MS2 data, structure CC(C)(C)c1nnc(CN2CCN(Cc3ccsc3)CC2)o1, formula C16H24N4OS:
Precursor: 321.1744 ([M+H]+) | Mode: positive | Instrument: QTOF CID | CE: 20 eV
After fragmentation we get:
1) 195.096 / 100 (C10H15N2S+)
2) 321.175 / 75 (C16H25N4OS+)
3) 99.092 / 11 (C5H11N2+)
4) 197.093 / 5
5) 97.011 / 2 (C5H5S+)
